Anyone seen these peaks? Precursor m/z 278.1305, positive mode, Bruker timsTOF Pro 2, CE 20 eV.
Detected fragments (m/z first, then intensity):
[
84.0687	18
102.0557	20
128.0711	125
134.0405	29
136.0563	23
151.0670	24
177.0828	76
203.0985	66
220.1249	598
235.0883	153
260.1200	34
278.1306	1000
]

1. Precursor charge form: [M+H]+
2. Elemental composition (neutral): C14H16FN3O2
3. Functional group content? amide, alcohol, tertiary amine, nitrile, benzene ring, piperazine, aryl fluoride
4. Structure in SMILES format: c1cc(F)cc(CN2CCN(C(=O)CO)CC2)c1C#N
5. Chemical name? 4-fluoro-2-{[4-(2-hydroxyacetyl)piperazin-1-yl]methyl}benzonitrile
